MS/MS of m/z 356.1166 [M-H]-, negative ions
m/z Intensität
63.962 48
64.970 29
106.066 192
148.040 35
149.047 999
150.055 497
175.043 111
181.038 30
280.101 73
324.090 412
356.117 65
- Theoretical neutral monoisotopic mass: 357.1246
- Composition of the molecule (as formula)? C16H23NO6S
- Identify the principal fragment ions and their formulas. 324.090 C15H18NO5S-; 175.043 C7H11O3S-; 150.055 C8H8NO2-; 149.047 C8H7NO2-; 106.066 C7H8N-
- Which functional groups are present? carboxylic acid; methoxy; aniline nitrogen; sulfonamide; benzene ring
- Output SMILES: COC(CS(=O)(=O)Nc1ccc(C(=O)O)cc1C)C1CCOCC1
- Instrument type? Orbitrap ID-X
- Which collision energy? NCE 45%
